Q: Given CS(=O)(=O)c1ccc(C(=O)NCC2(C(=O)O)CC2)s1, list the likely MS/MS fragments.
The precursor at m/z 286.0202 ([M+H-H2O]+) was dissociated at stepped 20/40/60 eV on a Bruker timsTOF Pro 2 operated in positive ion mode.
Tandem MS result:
286.020; 28 / 243.015; 21 / 190.964; 13 / 188.968; 100 / 126.985; 18 / 125.977; 3 / 110.990; 2 / 109.983; 4 / 97.982; 35 / 81.987; 6 /
70.995; 3 / 69.987; 9 / 68.979; 7
CCS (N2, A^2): 164.7
